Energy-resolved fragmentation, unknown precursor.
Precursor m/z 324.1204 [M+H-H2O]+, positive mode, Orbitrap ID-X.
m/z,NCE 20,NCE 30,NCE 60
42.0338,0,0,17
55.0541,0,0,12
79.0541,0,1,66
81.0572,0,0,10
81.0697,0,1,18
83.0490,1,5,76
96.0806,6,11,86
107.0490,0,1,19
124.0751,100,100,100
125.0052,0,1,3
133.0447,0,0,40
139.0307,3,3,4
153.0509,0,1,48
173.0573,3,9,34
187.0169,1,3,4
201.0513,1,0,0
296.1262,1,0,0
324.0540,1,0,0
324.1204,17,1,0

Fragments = 173.0573 C9H8F3+, 153.0509 C9H7F2+, 133.0447 C9H6F+, 124.0751 C7H10NO+, 107.0490 C7H7O+, 96.0806 C6H10N+, 83.0490 C5H7O+, 81.0697 C6H9+
Formula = C17H18F3NO3
Smiles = CC(O)(CNC(=O)CCc1ccc(C(F)(F)F)cc1)c1ccco1
